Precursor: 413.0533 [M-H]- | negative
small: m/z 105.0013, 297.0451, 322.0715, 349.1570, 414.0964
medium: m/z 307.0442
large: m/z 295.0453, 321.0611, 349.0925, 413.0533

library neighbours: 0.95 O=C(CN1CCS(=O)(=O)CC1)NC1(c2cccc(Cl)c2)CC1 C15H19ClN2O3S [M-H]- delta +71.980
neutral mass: 414.0613
formula: C17H23BrN2O3S
smiles: O=C(CN1CCS(=O)(=O)CC1)NC1(c2ccc(Br)cc2)CCCC1
instrument: Bruker timsTOF Pro 2
collision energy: 20 eV
ccs: 187.8
